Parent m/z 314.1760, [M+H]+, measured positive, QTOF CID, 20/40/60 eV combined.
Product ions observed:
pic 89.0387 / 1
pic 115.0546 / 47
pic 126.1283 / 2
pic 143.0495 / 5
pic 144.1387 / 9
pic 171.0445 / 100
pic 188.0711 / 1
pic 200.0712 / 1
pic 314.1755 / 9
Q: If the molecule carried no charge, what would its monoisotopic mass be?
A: 313.1678
Q: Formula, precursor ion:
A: C19H24NO3+
Q: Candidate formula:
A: C19H23NO3
Q: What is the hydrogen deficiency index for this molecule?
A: 9
Q: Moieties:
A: amide, phenol, benzene ring
Q: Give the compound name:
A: 3-hydroxy-N-[2-(2-methyloxan-4-yl)ethyl]naphthalene-2-carboxamide
Q: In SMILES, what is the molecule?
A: CC1CC(CCNC(=O)c2cc3ccccc3cc2O)CCO1
